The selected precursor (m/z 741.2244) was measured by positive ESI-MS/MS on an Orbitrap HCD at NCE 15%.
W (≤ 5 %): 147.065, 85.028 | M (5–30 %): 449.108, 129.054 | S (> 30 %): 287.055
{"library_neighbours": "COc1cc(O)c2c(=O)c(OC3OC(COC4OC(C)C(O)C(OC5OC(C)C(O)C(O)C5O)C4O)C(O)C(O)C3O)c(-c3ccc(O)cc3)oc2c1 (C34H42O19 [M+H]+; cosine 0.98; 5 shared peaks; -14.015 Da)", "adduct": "[M+H]+", "formula": "C33H40O19", "class": "Flavonoid glycosides", "np_class": "Shikimates and Phenylpropanoids / Flavonoids", "name": "Clitorin", "smiles": "c12cc(O)cc(O)c1c(=O)c(OC1OC(COC3OC(C)C(O)C(O)C3O)C(O)C(O)C1OC1OC(C)C(O)C(O)C1O)c(-c1ccc(O)cc1)o2"}
